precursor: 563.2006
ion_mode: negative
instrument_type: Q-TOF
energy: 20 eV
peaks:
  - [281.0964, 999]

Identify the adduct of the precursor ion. [2M-H]-
What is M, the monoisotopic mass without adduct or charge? 282.1038
Molecular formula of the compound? C13H18N2O3S
